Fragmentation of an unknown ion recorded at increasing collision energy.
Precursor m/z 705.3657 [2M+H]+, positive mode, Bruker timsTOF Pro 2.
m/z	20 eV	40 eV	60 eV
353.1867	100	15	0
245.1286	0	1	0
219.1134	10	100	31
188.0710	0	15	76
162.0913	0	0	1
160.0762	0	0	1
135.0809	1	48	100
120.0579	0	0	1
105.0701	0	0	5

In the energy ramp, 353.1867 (C21H25N2O3+) starts as the base peak and 135.0809 (C9H11O+) ends as it.
1. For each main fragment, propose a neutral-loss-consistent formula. 353.1867 C21H25N2O3+; 219.1134 C12H15N2O2+; 188.0710 C11H10NO2+; 135.0809 C9H11O+
2. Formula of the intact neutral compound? C21H24N2O3
3. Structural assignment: COc1ccccc1C(C)N(C)C(=O)c1cccc(N2CCCC2=O)c1
